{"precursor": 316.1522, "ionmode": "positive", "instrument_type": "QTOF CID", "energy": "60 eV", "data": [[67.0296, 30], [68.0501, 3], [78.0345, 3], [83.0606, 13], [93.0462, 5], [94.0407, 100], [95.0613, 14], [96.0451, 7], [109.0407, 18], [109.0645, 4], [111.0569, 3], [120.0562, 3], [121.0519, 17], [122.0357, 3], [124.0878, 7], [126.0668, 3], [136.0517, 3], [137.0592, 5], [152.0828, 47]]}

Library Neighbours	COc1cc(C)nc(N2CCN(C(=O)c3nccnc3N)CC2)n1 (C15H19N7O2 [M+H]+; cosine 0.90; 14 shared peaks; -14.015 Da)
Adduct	[M+H]+
Formula	C14H17N7O2
Rdbe	10
Smiles	COc1ccnc(N2CCN(C(=O)c3nccnc3N)CC2)n1
